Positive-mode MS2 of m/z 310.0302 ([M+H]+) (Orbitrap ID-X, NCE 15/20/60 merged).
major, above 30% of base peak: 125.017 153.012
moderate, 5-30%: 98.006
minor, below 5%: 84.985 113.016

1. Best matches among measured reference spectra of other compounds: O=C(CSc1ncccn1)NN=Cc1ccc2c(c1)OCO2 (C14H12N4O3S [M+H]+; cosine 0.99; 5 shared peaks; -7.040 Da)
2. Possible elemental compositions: C10H2F3N7O2 (+2.3 ppm), C12H8FN3O4S (+3.1 ppm), C9H13Cl2N5OS (+3.7 ppm), C12H11N3O3S2 (-4.1 ppm); 35 CHNOPSFCl formulas within 5 ppm
3. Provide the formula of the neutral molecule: C12H11N3O3S2
4. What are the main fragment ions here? 153.012 C6H5N2OS+, 125.017 C5H5N2S+, 98.006 C4H4NS+
5. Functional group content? ester, amide, methoxy, thioether, thiophene, pyrimidine
6. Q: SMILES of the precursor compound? COC(=O)c1sccc1NC(=O)CSc1ncccn1
